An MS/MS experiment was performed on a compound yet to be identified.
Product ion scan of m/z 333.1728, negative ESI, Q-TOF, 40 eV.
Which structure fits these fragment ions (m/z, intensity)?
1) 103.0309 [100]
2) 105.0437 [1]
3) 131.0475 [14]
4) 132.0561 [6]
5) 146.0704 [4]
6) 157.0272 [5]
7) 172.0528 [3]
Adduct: [M-H]-
Neutral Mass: 334.1794
Precursor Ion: C20H21N4O-
Fragments: 132.0561 C7H6N3-; 103.0309 C6H3N2-
Formula: C20H22N4O
Rdbe: 12
Groups: amide; aniline nitrogen; nitrile; benzene ring; pyridine
Smiles: CN(CC(=O)NCC1(c2ccccc2)CCC1)c1ccc(C#N)cn1
